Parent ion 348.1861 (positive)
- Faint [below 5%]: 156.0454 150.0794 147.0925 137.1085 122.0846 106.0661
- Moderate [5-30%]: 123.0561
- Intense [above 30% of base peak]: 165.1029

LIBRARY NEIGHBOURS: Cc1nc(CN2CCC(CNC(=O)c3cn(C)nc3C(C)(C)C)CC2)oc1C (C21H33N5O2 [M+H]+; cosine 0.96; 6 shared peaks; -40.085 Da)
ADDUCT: [M+H]+
NEUTRAL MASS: 347.1780
CANDIDATE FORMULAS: C15H30N3O2PS (-2.3 ppm), C17H25N5OS (+2.4 ppm), C22H22FN3 (-2.7 ppm), C19H23F2N3O (-6.0 ppm), C16H29NO5S (+6.3 ppm); 34 CHNOPSFCl formulas within 10 ppm
FORMULA: C17H25N5OS
FRAGMENTS: 165.1029 C9H13N2O+; 147.0925 C9H11N2+
SMILES: Cc1csc(N2CCN(C(=O)c3cn(C)nc3C(C)(C)C)CC2)n1
NAME: 1-(3-tert-butyl-1-methyl-1H-pyrazole-4-carbonyl)-4-(4-methyl-1,3-thiazol-2-yl)piperazine
INSTRUMENT: Bruker timsTOF Pro 2
COLLISION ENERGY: 40 eV
CCS: 187.4
